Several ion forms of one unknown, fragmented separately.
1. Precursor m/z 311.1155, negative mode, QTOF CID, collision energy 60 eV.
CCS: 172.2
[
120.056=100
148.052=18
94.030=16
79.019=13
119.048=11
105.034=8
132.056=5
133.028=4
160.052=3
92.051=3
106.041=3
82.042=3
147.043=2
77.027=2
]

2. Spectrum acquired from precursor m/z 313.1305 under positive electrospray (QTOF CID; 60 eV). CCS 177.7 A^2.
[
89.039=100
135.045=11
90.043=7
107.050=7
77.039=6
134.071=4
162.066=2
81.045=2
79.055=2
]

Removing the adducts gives 312.1228 from 311.1155 as [M-H]-; 312.1232 from 313.1305 as [M+H]+.
Question: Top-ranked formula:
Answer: C16H16N4O3
Question: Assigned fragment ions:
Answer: from the [M-H]- precursor, 148.052 C7H6N3O-; 132.056 C7H6N3-; 120.056 C6H6N3-; 119.048 C8H7O-; 105.034 C7H5O-
Question: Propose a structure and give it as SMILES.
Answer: O=C(NCCc1nnc(-c2ccco2)[nH]1)c1cccc(CO)c1
